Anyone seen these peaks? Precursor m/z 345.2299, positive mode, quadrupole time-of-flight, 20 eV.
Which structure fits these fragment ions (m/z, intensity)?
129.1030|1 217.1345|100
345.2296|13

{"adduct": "[M+H]+", "formula": "C19H28N4O2", "precursor_ion": "C19H29N4O2+", "fragments": "217.1345 C13H17N2O+", "smiles": "O=C(NCCCN1CCc2ccccc2C1)NC1CCCCNC1=O"}
